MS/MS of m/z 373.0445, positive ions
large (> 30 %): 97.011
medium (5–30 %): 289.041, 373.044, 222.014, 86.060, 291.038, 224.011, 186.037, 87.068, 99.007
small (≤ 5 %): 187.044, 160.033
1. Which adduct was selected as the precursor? [M+H]+
2. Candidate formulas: C15H17ClN2O3S2 (+0.8 ppm), C8H14ClF4N4O4P (-1.4 ppm), C11H13ClF3N4O3P (+1.7 ppm), C11H15Cl2FN4O5 (-8.4 ppm); 204 CHNOPSFCl formulas within 10 ppm
3. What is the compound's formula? C15H17ClN2O3S2
4. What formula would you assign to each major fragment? 289.041 C11H14ClN2O3S+; 222.014 C11H9ClNS+; 186.037 C11H8NS+; 97.011 C5H5S+; 86.060 C4H8NO+
5. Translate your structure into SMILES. c1ccc(CNc2ccc(Cl)c(S(=O)(=O)N3CCOCC3)c2)s1
6. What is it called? 4-chloro-3-(morpholine-4-sulfonyl)-N-[(thiophen-2-yl)methyl]aniline
7. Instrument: Bruker timsTOF Pro 2
8. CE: 20/40/60 eV combined
9. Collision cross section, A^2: 176.6
